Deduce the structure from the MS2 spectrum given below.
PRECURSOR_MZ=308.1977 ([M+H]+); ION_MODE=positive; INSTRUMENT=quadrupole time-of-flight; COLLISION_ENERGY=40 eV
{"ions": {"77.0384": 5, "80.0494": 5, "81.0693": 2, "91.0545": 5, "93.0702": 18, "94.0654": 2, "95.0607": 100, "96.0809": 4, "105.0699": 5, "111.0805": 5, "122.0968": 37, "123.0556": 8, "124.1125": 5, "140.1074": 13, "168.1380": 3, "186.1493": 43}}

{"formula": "C16H25N3O3", "name": "1-{1-ethoxy-3-hydroxy-7-azaspiro[3.5]nonan-7-yl}-2-(5-methyl-1H-pyrazol-3-yl)ethan-1-one", "smiles": "CCOC1CC(O)C12CCN(C(=O)Cc1cc(C)[nH]n1)CC2"}
